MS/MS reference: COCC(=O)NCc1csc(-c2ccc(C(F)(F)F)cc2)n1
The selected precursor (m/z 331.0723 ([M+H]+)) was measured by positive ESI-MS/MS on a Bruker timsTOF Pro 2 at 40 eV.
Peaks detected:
strong (>30%): 242.025
medium (5-30%): 70.997 172.038
